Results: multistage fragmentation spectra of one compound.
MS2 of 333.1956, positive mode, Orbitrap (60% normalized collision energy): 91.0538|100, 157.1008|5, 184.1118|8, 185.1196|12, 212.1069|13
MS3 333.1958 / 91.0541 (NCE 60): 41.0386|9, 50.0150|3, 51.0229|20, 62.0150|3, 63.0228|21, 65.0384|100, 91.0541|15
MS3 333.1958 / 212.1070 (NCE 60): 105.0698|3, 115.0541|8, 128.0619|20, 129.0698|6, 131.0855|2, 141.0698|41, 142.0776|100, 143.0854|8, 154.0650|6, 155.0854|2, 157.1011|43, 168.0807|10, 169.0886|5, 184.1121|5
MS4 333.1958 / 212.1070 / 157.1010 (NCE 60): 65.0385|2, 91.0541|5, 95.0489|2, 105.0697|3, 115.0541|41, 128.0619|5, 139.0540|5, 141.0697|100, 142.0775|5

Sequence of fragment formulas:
C22H25N2O+, minus C15H18N2O gives C7H7+
C22H25N2O+, minus C8H11N gives C14H14NO+, minus C2HNO gives C12H13+
Precursor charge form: [M+H]+
Empirical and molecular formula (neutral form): C22H24N2O
Proposed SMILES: Cc1ccc(-c2cc(C(=O)N(C)Cc3ccccc3)c(C)[nH]2)cc1C
